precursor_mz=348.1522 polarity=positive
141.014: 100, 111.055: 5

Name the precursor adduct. [M+H]+. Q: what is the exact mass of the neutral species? 347.1445. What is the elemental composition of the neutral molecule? C18H19F2N3O2. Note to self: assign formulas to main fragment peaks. 141.014 C7H3F2O+; 111.055 C5H7N2O+. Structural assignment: c1c(F)ccc(C(=O)N2CCC(COc3ccc(C)nn3)CC2)c1F. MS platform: Orbitrap ID-X. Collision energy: NCE 60.
